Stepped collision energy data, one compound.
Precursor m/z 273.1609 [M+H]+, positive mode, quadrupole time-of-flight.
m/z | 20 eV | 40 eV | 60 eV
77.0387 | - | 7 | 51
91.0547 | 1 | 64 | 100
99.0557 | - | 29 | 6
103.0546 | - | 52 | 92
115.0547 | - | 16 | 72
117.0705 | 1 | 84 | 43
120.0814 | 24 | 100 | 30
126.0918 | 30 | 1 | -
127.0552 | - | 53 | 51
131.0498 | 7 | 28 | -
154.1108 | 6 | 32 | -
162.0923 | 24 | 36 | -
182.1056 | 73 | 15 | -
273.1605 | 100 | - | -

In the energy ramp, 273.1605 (C16H21N2O2+) starts as the base peak and 91.0547 (C7H7+) ends as it.
Q: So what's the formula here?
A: C16H20N2O2
Q: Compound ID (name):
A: (3S)-3-benzyl-1-(cyclopropylmethyl)-1,4-diazepane-2,5-dione
Q: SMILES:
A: C(c1ccccc1)C1NC(=O)CCN(CC2CC2)C1=O
